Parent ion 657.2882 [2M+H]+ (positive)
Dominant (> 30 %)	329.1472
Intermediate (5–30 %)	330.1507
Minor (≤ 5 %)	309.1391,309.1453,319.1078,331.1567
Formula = C16H19F3N2O2
Fragments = 329.1472 C16H20F3N2O2+
Instrument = Bruker timsTOF Pro 2
Collision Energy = 20 eV
Ccs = 240.6
